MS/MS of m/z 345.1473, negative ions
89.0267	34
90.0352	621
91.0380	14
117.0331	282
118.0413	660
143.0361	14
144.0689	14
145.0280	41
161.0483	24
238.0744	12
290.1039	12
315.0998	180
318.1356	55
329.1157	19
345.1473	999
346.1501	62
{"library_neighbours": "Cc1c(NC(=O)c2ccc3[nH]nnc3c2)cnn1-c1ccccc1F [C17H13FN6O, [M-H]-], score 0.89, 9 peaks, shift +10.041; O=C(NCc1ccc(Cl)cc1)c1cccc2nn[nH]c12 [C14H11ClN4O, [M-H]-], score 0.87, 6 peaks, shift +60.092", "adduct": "[M-H]-", "candidate_formulas": "C19H18N6O (+1.1 ppm), C18H22N2O5 (+4.9 ppm), C11H19FN8O4 (+9.4 ppm); 65 CHNOPSFCl formulas within 10 ppm", "formula": "C19H18N6O", "fragments": "315.0998 C17H11N6O-; 118.0413 C6H4N3-", "smiles": "CCc1c(NC(=O)c2ccc3[nH]nnc3c2)cnn1-c1ccccc1C", "name": "N-[5-ethyl-1-(2-methylphenyl)-1H-pyrazol-4-yl]-1H-1,2,3-benzotriazole-5-carboxamide", "instrument": "Bruker timsTOF Pro 2", "collision_energy": "40 eV", "ccs": "194.1"}
